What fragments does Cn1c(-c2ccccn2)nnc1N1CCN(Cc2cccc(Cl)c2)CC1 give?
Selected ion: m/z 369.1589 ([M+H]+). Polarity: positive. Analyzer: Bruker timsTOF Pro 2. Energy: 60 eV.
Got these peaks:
strong (>30%): 188.094 [C9H10N5+] 125.016 [C7H6Cl+]
medium (5-30%): 105.046 176.094 119.061 89.039 [C7H5+] 202.109 [C10H12N5+] 99.001 92.051 159.067 [C8H7N4+] 78.035 [C5H4N+]
